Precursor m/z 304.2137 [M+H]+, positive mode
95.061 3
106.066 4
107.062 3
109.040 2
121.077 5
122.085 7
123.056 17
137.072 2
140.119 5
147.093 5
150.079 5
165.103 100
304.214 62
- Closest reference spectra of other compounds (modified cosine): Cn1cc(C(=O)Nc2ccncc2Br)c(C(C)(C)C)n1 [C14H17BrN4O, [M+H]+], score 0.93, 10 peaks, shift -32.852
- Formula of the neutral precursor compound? C16H25N5O
- Major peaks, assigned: 165.103 C9H13N2O+; 123.056 C6H7N2O+; 122.085 C7H10N2+
- SMILES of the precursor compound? CCCc1cc(NC(=O)c2cn(C)nc2C(C)(C)C)n(C)n1
- Which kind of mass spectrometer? Bruker timsTOF Pro 2
- Collision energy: 20/40/60 eV combined
- Collision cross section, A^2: 184.4
